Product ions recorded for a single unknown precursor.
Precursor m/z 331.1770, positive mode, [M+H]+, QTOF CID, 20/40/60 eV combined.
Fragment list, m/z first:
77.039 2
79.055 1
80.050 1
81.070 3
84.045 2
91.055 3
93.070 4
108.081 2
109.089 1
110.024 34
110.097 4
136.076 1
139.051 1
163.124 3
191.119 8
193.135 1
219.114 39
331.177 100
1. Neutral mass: 330.1692
2. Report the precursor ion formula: C17H23N4O3+
3. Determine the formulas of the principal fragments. 219.114 C12H15N2O2+; 191.119 C11H15N2O+; 110.097 C7H12N+; 110.024 C5H4NO2+; 93.070 C7H9+
4. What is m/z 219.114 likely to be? C12H15N2O2+
5. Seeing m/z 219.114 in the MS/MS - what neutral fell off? C5H8N2O
6. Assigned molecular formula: C17H22N4O3
7. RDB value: 9
8. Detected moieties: amide, pyrrolidine
9. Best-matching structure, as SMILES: Cc1conc1C(=O)N1CC2CCCC2(c2nc(C(C)C)no2)C1
